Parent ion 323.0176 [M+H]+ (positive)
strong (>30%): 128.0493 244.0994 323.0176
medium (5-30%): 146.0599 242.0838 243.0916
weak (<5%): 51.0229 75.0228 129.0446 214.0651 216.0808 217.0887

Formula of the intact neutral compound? C17H11BrN2. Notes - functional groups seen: benzene ring; pyridine; imidazole; aryl bromide. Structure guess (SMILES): Brc1ccc(-c2cn3c(ccc4ccccc43)n2)cc1. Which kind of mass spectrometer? Orbitrap ID-X, MSn scans merged into one pseudo-MS2. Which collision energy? NCE 20/40/60 merged.
